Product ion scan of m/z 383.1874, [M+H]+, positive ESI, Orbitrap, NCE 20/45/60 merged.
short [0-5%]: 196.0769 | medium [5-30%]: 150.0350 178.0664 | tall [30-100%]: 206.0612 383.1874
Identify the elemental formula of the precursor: C21H24FN4O2+
Product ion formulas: 206.0612 C11H9FNO2+; 178.0664 C10H9FNO+; 150.0350 C8H5FNO+
Can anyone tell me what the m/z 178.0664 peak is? C10H9FNO+
What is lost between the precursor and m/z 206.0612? C10H15N3
Which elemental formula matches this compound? C21H23FN4O2
Total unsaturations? 12
Groups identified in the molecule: amide; lactam; aniline nitrogen; benzene ring; pyridine; piperazine; aryl fluoride
What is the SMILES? c1(C(=O)N2CCN(c3cnccc3C)CC2)cc(N2CCCC2=O)ccc1F
